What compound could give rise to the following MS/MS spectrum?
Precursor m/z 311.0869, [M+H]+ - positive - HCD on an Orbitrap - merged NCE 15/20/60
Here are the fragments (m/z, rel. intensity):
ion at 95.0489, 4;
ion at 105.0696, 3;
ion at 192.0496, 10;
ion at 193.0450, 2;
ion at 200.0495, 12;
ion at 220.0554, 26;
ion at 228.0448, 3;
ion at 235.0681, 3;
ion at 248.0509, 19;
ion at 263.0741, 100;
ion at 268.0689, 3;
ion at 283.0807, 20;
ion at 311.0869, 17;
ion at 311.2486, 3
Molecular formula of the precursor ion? C12H10F3N6O+
Label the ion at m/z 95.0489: C6H7O+
The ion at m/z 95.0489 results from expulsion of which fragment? C6H3F3N6
What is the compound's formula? C12H9F3N6O
Double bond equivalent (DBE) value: 10
Structural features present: methoxy, benzene ring, pyrazole, trifluoromethyl
Identify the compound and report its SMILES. c1(-c2nnnn2-c2ccc(OC)cc2)cn[nH]c1C(F)(F)F
